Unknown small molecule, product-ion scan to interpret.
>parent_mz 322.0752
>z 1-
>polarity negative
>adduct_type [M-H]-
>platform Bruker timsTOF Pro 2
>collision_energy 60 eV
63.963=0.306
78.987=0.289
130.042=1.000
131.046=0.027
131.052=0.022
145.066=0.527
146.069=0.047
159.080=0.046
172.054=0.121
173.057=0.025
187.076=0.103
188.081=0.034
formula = C15H17NO5S
groups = amide, alcohol, benzene ring, furan
name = 5-ethyl-N-[(3S,4S)-4-hydroxy-1,1-dioxo-1lambda6-thiolan-3-yl]-1-benzofuran-3-carboxamide
smiles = CCc1ccc2occ(C(=O)NC3CS(=O)(=O)CC3O)c2c1
